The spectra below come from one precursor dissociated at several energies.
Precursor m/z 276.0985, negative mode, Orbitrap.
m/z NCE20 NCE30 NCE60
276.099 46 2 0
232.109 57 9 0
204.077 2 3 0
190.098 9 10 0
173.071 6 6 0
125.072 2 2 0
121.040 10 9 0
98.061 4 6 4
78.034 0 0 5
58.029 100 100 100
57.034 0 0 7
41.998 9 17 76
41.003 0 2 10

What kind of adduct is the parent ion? [M-H]-
What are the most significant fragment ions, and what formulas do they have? 232.109 C12H14N3O2-; 121.040 C6H5N2O-; 58.029 C2H4NO-; 41.998 CNO-
Suggest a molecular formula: C13H15N3O4
Best-matching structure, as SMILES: CC(=O)NC1CCN(C(=O)c2ccc(C(=O)O)nc2)C1
